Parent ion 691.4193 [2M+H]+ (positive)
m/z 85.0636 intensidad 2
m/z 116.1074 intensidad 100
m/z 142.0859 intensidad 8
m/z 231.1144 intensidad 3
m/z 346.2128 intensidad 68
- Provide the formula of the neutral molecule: C19H27N3O3
- Suggested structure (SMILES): CN(CC1CCCO1)C(=O)NCc1cccc(C(=O)N2CCCC2)c1
- Instrument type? Bruker timsTOF Pro 2
- Which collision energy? 40 eV
- CCS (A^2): 263.4
